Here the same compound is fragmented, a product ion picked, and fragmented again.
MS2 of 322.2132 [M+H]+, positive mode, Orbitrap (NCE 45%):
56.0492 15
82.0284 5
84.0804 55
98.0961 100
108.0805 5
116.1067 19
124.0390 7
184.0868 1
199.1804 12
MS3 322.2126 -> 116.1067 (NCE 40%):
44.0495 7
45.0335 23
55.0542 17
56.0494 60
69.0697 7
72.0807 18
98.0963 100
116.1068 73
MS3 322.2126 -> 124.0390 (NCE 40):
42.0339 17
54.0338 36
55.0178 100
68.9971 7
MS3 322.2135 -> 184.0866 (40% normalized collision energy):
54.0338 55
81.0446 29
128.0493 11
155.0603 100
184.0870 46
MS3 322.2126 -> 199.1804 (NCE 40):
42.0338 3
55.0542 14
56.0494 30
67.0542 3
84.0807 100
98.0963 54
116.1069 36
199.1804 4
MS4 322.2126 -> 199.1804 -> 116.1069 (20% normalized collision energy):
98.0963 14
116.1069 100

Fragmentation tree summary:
C17H28N3O3+ -(C11H14N2O2)-> C6H14NO+
C17H28N3O3+ -(C11H22N2O)-> C6H6NO2+
C17H28N3O3+ -(C6H5NO2)-> C11H23N2O+ -(C5H9N)-> C6H14NO+
Q: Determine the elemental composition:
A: C17H27N3O3
Q: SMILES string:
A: Cc1cc(CC(=O)N2CCC(OCCN3CCCC3)CC2)on1
